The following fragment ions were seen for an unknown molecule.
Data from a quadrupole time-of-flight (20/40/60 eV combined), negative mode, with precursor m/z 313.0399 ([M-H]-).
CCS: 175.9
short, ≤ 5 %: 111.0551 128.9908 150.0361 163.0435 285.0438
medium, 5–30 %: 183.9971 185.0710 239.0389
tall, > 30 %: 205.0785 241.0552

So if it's [M-H]-, the molecule itself is 313.0399 + 1.0073 = 314.0472 Da.
Tolerance 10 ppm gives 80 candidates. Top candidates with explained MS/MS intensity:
C13H12ClFN2O4 +0.7 ppm, 100%
C12H12FN2O5P +1.2 ppm, 100%
C15H11N2O4P +4.9 ppm, 100%
Explained-intensity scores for C13H12ClFN2O4 and C15H11N2O4P are indistinguishable; the molecular formula is C13H12ClFN2O4 (+0.7 ppm, RDBE 8).
Given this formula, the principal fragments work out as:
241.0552 C11H11ClFN2O-, loss of C2O3
239.0389 C11H9ClFN2O-, loss of C2H2O3
205.0785 C11H10FN2O-, loss of C2HClO3
185.0710 C11H9N2O-, loss of C2H2ClFO3
183.9971 C8H4ClFNO-, loss of C5H7NO3
Substructures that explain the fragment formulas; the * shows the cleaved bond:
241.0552 *N1CCN(C(=O)c2ccc(F)c(Cl)c2)CC1
239.0389 *N1CCN(C(=O)c2ccc(F)c(Cl)c2)CC1
205.0785 *c1cc(C(=O)N2CCN(*)CC2)ccc1F
Candidate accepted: O=C(O)C(=O)N1CCN(C(=O)c2ccc(F)c(Cl)c2)CC1, C13H12ClFN2O4.
